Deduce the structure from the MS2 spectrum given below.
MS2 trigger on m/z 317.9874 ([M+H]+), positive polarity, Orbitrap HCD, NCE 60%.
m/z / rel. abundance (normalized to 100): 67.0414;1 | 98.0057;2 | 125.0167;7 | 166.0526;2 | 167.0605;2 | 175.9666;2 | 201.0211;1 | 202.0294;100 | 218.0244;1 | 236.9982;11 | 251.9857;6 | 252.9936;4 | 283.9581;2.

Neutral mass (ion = [M+H]+): 317.9874 - 1.0073 = 316.9801 Da.
5 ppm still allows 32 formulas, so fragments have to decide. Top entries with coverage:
C7H10ClFN3O4PS -0.3 ppm, 96%
C8H12ClNO6S2 +2.1 ppm, 90%
C11H9Cl2N3O2S +2.7 ppm, 100%
C10H9ClN3O3PS +3.3 ppm, 99%
C5H11Cl2F2N3O4S -4.5 ppm, 88%
Highest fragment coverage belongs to C11H9Cl2N3O2S, which deviates by +2.7 ppm and has RDBE 8.
Annotated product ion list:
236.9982 C11H7Cl2N2+, loss of H3NO2S
202.0294 C11H7ClN2+, loss of ClH3NO2S
Which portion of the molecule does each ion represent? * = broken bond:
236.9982 *c1cnccc1Nc1ccc(Cl)c(Cl)c1
Structure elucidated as NS(=O)(=O)c1cnccc1Nc1ccc(Cl)c(Cl)c1; its formula is C11H9Cl2N3O2S.
